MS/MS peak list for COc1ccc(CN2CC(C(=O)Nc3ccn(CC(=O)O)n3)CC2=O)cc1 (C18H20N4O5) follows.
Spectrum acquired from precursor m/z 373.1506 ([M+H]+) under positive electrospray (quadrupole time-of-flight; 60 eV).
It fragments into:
77.039 (9)
78.047 (5)
91.054 (9)
106.042 (2)
121.065 (100)
134.072 (2)
162.066 (3)
190.062 (7)
CCS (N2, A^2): 185.8
